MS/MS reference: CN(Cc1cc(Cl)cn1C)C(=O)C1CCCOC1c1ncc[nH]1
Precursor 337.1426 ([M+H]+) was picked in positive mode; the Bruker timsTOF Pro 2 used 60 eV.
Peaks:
87.0001:5 92.0504:3 93.0580:12 127.0193:11 128.0269:100
Ion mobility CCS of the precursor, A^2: 171.6
